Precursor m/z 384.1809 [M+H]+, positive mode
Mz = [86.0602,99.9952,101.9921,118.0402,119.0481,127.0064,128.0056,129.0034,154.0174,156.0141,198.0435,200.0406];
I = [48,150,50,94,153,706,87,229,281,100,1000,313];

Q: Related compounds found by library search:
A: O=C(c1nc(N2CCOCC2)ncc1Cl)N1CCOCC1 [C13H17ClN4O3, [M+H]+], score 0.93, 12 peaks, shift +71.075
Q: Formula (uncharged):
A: C17H26ClN5O3
Q: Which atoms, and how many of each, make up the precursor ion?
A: C17H27ClN5O3+
Q: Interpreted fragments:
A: 198.0435 C8H9ClN3O+; 154.0174 C6H5ClN3+; 118.0402 C6H4N3+; 86.0602 C4H8NO+
Q: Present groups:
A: amide; morpholine; pyrimidine; aryl chloride
Q: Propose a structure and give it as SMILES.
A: CC(C)CC(NC(=O)c1nc(N2CCOCC2)ncc1Cl)C(=O)N(C)C
Q: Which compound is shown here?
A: 2-{[5-chloro-2-(morpholin-4-yl)pyrimidin-4-yl]formamido}-N,N,4-trimethylpentanamide
Q: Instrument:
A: Bruker timsTOF Pro 2
Q: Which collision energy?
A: 60 eV
Q: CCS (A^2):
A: 194.4
